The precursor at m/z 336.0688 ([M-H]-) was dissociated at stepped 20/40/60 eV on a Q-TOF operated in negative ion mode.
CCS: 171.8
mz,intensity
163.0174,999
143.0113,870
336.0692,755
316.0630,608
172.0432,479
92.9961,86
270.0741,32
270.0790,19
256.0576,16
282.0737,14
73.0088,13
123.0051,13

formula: C14H15F4NO2S
smiles: O=C(NCC1(O)CCSCC1)c1cccc(C(F)(F)F)c1F
name: 2-fluoro-N-[(4-hydroxythian-4-yl)methyl]-3-(trifluoromethyl)benzamide
